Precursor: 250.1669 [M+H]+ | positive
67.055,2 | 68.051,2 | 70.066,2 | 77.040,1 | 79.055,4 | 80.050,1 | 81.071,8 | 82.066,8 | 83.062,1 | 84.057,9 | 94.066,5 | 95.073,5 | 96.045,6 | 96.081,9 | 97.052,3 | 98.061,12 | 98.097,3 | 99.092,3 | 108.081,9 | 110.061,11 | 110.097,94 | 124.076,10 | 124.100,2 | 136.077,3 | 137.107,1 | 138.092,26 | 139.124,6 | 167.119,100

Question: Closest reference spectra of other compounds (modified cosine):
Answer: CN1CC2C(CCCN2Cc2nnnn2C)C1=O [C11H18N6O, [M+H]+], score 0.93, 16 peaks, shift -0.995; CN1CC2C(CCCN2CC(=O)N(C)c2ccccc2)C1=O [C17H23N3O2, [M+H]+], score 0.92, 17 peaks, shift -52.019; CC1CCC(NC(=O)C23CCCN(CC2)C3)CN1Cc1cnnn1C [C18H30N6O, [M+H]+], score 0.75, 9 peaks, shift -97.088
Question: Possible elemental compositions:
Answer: C9H20FN5O2 (-1.9 ppm), C12H19N5O (+2.7 ppm), C12H27NS2 (+4.5 ppm); 6 CHNOPSFCl formulas within 10 ppm
Question: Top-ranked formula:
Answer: C12H19N5O
Question: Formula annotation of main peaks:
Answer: 167.119 C9H15N2O+; 138.092 C8H12NO+; 124.076 C7H10NO+; 110.097 C7H12N+; 110.061 C6H8NO+; 108.081 C7H10N+; 98.061 C5H8NO+; 84.057 C3H6N3+
Question: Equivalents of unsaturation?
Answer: 6
Question: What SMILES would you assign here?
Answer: CN1CC2C(CCCN2Cc2cnnn2C)C1=O
Question: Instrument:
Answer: Bruker timsTOF Pro 2
Question: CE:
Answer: 40 eV
Question: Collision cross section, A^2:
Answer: 160.2
